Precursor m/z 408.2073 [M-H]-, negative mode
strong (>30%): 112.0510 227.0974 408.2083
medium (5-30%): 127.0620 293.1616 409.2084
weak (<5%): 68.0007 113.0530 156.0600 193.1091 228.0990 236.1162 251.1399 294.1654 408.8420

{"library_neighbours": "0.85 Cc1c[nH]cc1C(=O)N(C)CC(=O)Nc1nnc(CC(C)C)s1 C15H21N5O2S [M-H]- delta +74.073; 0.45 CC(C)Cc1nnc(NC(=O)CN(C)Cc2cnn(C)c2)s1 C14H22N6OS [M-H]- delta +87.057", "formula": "C19H31N5O3S", "fragments": "227.0974 C9H15N4OS-; 156.0600 C6H10N3S-", "smiles": "CN(CC(=O)Nc1nnc(CC(C)C)s1)C(=O)CCC1CCN(C(C)=O)CC1", "name": "3-(1-acetylpiperidin-4-yl)-N-methyl-N-({[5-(2-methylpropyl)-1,3,4-thiadiazol-2-yl]carbamoyl}methyl)propanamide", "instrument": "Bruker timsTOF Pro 2", "collision_energy": "20/40/60 eV combined", "ccs": "201.0"}
